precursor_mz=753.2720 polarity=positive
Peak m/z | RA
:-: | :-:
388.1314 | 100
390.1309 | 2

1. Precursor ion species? [2M+Na]+
2. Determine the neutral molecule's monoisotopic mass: 365.1409
3. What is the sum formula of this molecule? C17H23N3O4S
4. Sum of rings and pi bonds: 8
5. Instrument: Bruker timsTOF Pro 2
6. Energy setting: 60 eV
7. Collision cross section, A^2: 255.9
